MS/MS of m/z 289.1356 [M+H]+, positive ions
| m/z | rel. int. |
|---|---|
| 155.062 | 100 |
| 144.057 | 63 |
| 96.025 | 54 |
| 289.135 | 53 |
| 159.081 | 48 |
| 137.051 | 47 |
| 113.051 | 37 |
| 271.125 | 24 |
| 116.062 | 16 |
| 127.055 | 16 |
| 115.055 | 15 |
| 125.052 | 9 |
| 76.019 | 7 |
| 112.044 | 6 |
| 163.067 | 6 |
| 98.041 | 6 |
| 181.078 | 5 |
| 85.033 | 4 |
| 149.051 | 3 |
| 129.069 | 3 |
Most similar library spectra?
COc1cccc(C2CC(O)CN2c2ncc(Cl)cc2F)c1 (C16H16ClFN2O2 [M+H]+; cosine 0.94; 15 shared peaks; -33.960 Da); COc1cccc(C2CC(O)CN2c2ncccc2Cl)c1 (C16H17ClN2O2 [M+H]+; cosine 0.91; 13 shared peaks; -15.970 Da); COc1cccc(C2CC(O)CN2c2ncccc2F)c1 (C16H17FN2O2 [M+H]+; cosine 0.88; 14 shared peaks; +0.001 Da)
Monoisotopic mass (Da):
288.1274
Which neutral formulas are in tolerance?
C13H18F2N2O3 (-0.8 ppm), C9H17FN8S (+0.8 ppm), C7H19F2N6O2P (+2.8 ppm), C16H17FN2O2 (+3.2 ppm); 25 CHNOPSFCl formulas within 10 ppm
Chemical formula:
C16H17FN2O2
Neutral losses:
H2O (water) to 271.125
Please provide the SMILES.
COc1cccc(C2CC(O)CN2c2ccc(F)cn2)c1
MS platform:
Bruker timsTOF Pro 2
Energy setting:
20/40/60 eV combined
Collision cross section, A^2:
164.5
